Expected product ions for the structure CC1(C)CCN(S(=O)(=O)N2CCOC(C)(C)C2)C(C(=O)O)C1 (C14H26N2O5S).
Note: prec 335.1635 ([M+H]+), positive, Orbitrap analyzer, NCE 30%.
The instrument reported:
84.080 14
112.112 68
114.091 100
115.099 58
116.107 23
158.117 36
166.159 14
184.133 13
192.069 18
217.100 24
263.106 16
289.158 18
